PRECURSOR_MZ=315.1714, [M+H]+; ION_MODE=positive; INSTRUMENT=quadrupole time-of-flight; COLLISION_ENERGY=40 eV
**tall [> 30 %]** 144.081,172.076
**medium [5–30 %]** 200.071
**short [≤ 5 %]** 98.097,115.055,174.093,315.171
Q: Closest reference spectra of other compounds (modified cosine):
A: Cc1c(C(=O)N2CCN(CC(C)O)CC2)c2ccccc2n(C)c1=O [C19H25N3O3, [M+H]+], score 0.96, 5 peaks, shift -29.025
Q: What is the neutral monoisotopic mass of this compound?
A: 314.1630
Q: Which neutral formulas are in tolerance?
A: C18H22N2O3 (+3.4 ppm), C13H28FO5P (-5.5 ppm), C11H19FN8O2 (+8.4 ppm); 36 CHNOPSFCl formulas within 10 ppm
Q: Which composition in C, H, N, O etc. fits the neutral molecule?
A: C18H22N2O3
Q: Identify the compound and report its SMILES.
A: Cc1c(C(=O)N2CCCC(C)(O)C2)c2ccccc2n(C)c1=O
